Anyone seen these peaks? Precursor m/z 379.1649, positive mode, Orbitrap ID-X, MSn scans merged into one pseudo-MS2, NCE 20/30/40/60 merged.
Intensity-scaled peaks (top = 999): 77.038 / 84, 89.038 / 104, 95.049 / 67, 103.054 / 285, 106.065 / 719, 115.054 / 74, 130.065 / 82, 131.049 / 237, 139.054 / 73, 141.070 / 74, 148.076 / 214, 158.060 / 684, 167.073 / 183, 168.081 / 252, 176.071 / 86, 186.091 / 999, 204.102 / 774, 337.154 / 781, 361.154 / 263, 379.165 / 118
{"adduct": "[M+H]+", "formula": "C22H22N2O4", "groups": "lactone, amide, benzene ring, piperidine", "smiles": "O1C(=O)c2ccccc2C12CCCN(C(=O)Cc1ccc(NC(C)=O)cc1)C2"}
